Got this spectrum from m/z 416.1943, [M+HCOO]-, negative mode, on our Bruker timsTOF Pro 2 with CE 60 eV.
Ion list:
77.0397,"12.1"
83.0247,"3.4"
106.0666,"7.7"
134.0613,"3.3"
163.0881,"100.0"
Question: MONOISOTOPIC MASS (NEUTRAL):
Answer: 371.1957
Question: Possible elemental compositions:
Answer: C18H33Cl2F2N (+0.8 ppm), C19H25N5O3 (+1.0 ppm), C17H27F2N5S (+1.5 ppm); 50 CHNOPSFCl formulas within 10 ppm
Question: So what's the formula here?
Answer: C19H25N5O3
Question: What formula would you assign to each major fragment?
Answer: 163.0881 C9H11N2O-; 134.0613 C8H8NO-; 106.0666 C7H8N-; 83.0247 C3H3N2O-; 77.0397 C6H5-
Question: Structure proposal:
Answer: Cn1nccc1C1CC(NC(=O)NCC(=O)NCc2ccccc2)CCO1
